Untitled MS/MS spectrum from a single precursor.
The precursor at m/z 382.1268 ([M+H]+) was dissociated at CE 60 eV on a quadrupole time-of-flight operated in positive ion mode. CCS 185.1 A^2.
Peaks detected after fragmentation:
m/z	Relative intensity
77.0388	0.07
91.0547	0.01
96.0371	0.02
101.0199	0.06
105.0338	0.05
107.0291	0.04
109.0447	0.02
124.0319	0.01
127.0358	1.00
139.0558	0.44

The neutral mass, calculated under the [M+H]+ assumption, is 382.1268 - 1.0073 = 381.1195 Da.
formula_candidates=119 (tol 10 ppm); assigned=C19H18F3NO4; error=+1.9 ppm; rdbe=10
Diagnostic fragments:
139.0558 C8H8FO+, loss of C11H11F2NO3
127.0358 C7H5F2+, loss of C12H14FNO4
107.0291 C7H4F+, loss of C12H15F2NO4
105.0338 C7H5O+, loss of C12H14F3NO3
77.0388 C6H5+, loss of C13H14F3NO4; phenyl
Match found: C19H18F3NO4 / COc1ccc(CC(=O)N(CCC(=O)O)Cc2ccc(F)c(F)c2)cc1F
